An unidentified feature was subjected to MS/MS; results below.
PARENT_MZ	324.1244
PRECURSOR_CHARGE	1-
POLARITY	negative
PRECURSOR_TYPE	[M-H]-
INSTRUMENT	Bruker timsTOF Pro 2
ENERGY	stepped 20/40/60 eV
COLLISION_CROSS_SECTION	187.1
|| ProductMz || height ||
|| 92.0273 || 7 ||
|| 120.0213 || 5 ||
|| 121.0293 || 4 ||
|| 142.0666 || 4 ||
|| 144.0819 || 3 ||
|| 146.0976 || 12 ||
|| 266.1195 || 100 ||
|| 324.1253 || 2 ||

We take [M-H]-, so the intact neutral weighs 324.1244 + 1.0073 = 325.1317 Da.
At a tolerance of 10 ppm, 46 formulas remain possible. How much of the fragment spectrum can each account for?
C19H19NO4 +0.8 ppm, 100%
C12H19N7O2S -1.3 ppm, 100%
C9H17F2N7O4 +2.1 ppm, 100%
C16H20FNO5 -2.7 ppm, 100%
C14H20ClN5O2 +3.5 ppm, 100%
Parsimony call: C19H19NO4 (+0.8 ppm, RDBE 11) beats C12H19N7O2S, which covers the fragments equally but needs more heteroatom kinds.
Going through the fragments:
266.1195 C17H16NO2-, loss of C2H2O2
146.0976 C10H12N-, loss of C9H6O4
144.0819 C10H10N-, loss of C9H8O4
142.0666 C10H8N-, loss of C9H10O4
121.0293 C7H5O2-, loss of C12H13NO2
120.0213 C7H4O2-, loss of C12H14NO2
92.0273 C6H4O-, loss of C13H14NO3
Which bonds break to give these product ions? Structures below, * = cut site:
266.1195 *Oc1ccc(C(=O)N2CCCc3c(C)cccc32)cc1
146.0976 *N1CCCc2c(C)cccc21
144.0819 *N1CCCc2c(C)cccc21
121.0293 *Oc1ccc(C(*)=O)cc1
Annotation: Cc1cccc2c1CCCN2C(=O)c1ccc(OCC(=O)O)cc1, C19H19NO4
